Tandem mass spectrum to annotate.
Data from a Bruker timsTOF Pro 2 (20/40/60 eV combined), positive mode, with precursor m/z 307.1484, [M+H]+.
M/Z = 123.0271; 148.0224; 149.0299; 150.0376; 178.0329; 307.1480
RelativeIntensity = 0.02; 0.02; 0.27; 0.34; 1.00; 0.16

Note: [M+H]+ assumed; M = 307.1484 - 1.0073 = 306.1411 Da.
How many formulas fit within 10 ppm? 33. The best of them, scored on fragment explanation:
C10H21F3N2O5 +2.8 ppm, 62%
C16H22N2O2S +3.0 ppm, 100%
C11H23ClN6S +5.8 ppm, 61%
C9H19FN8OS +8.1 ppm, 38%
C11H20F2N6S -8.8 ppm, 38%
Formula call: C16H22N2O2S | +3.0 ppm | RDBE 7
Key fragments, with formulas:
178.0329 C9H8NOS+, loss of C7H15NO
150.0376 C8H8NS+, loss of C8H15NO2
149.0299 C8H7NS+, loss of C8H16NO2
Cleaved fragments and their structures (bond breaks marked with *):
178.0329 *Cc1ccc2c(c1)sc(=O)n2C
Our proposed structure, n1(C)c(=O)sc2cc(CN3CCC(C)(CO)CC3)ccc21, matches the formula C16H22N2O2S.
